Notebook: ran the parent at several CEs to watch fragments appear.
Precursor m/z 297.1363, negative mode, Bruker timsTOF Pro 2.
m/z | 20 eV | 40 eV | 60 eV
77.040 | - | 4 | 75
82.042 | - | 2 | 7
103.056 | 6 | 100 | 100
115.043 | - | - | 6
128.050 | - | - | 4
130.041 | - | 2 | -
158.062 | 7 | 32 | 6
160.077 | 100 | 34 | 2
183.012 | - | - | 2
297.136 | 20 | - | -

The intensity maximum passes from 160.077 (C10H10NO-) at low energy to 103.056 (C8H7-) at high energy.
{"adduct": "[M-H]-", "formula": "C16H18N4O2", "smiles": "n1(CC)nccc1NC(=O)C1CN(C)C(=O)c2ccccc21"}
